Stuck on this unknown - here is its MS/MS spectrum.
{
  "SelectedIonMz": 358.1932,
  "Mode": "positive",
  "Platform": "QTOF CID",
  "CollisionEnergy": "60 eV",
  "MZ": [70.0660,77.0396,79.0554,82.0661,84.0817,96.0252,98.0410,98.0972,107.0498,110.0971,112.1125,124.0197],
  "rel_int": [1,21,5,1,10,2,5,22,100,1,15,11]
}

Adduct [M+H]+ -> M = 358.1932 - 1.0073 = 357.1859 Da
formula_candidates=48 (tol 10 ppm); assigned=C20H24FN3O2; error=+1.9 ppm; rdbe=10
Fragments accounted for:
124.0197 C6H3FNO+, loss of C14H22N2O
112.1125 C7H14N+, loss of C13H11FN2O2
98.0972 C6H12N+, loss of C14H13FN2O2
98.0410 C5H5FN+, loss of C15H20N2O2
84.0817 C5H10N+, loss of C15H15FN2O2
The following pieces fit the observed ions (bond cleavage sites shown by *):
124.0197 *C(=O)c1ccncc1F
112.1125 *CC1CCCN1CC
98.0972 *C1CCCN1CC
98.0410 *c1ccncc1F
The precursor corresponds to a C20H24FN3O2 species with structure CCN1CCCC1CN(Cc1ccc(O)cc1)C(=O)c1ccncc1F.
